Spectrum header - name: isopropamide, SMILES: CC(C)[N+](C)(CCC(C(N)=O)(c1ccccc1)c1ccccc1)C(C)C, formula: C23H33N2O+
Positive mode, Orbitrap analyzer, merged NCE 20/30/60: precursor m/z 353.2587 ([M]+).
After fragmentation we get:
{"mz": [91.0541, 104.0494, 115.0542, 116.1432, 117.0698, 132.0443, 182.0964, 210.0913, 238.1225, 353.2587],
 "intensity": [0.16, 0.07, 0.05, 0.11, 0.15, 0.09, 0.39, 0.09, 1.00, 0.04],
 "label": ["", "C7H6N+", "", "C7H18N+", "", "C8H6NO+", "C13H12N+", "C14H12NO+", "C16H16NO+", "C23H33N2O+"]}
